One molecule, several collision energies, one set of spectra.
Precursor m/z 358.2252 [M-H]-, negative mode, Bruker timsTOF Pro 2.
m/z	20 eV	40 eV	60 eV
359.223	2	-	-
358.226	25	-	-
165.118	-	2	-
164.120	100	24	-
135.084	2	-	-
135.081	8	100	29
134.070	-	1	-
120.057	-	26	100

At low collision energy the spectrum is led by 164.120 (C9H14N3-); at high energy, 120.057 (C6H6N3-) takes over.
Formula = C19H29N5O2
Name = 1-(1-cyclopropanecarbonylpiperidin-4-yl)-3-[6-(diethylamino)pyridin-3-yl]urea
Smiles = CCN(CC)c1ccc(NC(=O)NC2CCN(C(=O)C3CC3)CC2)cn1
